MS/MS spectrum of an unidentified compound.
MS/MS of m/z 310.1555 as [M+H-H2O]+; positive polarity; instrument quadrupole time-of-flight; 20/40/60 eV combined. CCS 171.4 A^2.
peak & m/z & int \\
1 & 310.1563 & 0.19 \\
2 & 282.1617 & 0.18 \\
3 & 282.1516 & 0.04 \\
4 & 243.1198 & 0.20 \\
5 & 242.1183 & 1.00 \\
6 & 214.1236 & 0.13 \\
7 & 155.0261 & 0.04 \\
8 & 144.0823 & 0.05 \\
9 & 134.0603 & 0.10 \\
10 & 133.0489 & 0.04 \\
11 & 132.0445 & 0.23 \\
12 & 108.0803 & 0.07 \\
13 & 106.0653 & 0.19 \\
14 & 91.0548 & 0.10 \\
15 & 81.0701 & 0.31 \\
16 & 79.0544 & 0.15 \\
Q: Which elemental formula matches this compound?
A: C18H21N3O3
Q: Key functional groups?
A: carboxylic acid, amide, benzene ring, pyrazole
Q: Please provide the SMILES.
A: O=C(CC1(C(=O)O)CCCC1)Nc1cccc(Cn2cccn2)c1
